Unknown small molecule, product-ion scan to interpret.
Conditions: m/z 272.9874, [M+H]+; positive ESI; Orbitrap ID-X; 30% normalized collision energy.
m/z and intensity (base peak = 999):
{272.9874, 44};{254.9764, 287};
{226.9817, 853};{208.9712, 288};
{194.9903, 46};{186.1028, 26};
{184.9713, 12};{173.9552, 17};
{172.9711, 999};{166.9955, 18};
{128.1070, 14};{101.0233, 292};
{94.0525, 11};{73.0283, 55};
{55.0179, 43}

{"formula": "C9H9BrN2O3", "smiles": "C(CC(=O)Nc1ccc(Br)cn1)C(=O)O", "name": "Bikinin"}
